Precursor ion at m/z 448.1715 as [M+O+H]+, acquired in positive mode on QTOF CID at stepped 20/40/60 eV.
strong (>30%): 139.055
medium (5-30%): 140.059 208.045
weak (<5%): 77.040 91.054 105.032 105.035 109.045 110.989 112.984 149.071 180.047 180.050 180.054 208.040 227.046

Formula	C22H26FN3O3S
Smiles	C(=O)(c1cccs1)N1CCCC1C(=O)N1CCN(Cc2ccc(OC)c(F)c2)CC1
